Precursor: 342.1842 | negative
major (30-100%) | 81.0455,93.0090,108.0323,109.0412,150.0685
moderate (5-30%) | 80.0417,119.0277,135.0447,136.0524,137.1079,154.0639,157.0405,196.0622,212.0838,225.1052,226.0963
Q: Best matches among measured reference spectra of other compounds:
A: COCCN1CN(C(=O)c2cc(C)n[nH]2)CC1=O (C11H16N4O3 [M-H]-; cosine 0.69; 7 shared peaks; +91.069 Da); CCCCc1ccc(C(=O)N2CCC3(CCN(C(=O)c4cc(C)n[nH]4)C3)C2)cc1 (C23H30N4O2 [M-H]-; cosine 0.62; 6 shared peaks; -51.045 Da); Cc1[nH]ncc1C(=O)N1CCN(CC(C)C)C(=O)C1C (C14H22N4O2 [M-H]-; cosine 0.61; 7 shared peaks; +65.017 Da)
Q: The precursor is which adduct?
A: [M-H]-
Q: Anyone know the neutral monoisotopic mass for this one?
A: 343.1896
Q: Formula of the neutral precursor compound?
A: C19H25N3O3
Q: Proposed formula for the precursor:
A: C19H24N3O3-
Q: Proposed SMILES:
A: Cc1c(C(=O)N(Cc2ccccc2)C(C)C(=O)O)cnn1C(C)(C)C
Q: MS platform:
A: Bruker timsTOF Pro 2
Q: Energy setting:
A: 60 eV
Q: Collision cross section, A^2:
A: 189.2
